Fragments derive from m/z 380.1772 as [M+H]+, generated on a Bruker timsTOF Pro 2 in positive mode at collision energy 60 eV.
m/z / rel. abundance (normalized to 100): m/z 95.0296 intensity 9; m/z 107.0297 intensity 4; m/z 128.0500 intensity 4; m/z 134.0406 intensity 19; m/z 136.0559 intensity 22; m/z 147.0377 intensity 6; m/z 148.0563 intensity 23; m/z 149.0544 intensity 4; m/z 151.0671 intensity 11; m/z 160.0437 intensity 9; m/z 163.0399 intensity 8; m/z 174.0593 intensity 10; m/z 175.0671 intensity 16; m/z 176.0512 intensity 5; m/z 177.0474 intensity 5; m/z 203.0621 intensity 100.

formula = C22H22FN3O2
groups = amide, benzene ring, piperidine, pyrazole, aryl fluoride
name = 1-[1-(4-fluorophenyl)-5-methyl-1H-pyrazole-4-carbonyl]-4-phenoxypiperidine
smiles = Cc1c(C(=O)N2CCC(Oc3ccccc3)CC2)cnn1-c1ccc(F)cc1
